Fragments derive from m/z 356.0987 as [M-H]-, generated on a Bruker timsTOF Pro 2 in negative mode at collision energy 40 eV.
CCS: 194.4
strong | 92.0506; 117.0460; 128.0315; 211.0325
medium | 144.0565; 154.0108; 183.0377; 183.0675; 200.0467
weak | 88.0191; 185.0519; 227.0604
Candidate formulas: C10H16N9O4P (-0.9 ppm), C12H11F4N9 (-3.9 ppm), C14H22F3NO2S2 (+4.4 ppm), C17H13F2N5O2 (+6.3 ppm), C11H20F5NO4S (+7.4 ppm); 92 CHNOPSFCl formulas within 10 ppm. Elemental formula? C17H13F2N5O2. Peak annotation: 211.0325 C9H5F2N2O2-; 128.0315 C6H4F2N-; 92.0506 C6H6N-. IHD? 13. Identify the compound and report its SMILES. O=C(CNC(=O)c1cnn(-c2ccccc2)n1)Nc1ccc(F)c(F)c1. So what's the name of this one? N-(3,4-difluorophenyl)-2-[(2-phenyl-2H-1,2,3-triazol-4-yl)formamido]acetamide.
